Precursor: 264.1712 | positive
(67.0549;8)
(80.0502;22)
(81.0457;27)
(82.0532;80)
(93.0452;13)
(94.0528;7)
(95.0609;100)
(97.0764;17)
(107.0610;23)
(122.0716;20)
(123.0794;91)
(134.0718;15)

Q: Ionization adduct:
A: [M+H]+
Q: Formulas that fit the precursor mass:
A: C14H21N3O2 (+2.1 ppm), C12H26NO3P (-4.2 ppm), C9H22ClN7 (+5.3 ppm); 7 CHNOPSFCl formulas within 10 ppm
Q: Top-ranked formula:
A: C14H21N3O2
Q: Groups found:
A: amide; alcohol; pyrimidine
Q: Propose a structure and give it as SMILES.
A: Cc1nccc(CNC(=O)C(O)C2CCCCC2)n1
Q: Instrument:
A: Bruker timsTOF Pro 2
Q: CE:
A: 60 eV
Q: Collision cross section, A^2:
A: 167.4
